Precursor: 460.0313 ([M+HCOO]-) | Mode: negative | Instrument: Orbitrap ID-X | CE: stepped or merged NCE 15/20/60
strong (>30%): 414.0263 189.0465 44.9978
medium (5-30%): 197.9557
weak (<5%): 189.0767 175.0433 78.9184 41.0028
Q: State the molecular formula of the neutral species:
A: C19H15BrFN3O2
Q: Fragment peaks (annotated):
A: 414.0263 C19H14BrFN3O2-; 197.9557 C7H5BrNO-; 189.0465 C10H6FN2O-
Q: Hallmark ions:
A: 78.9184 = bromide
Q: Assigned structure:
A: O=C(NCCn1nc(-c2ccc(F)cc2)ccc1=O)c1cccc(Br)c1
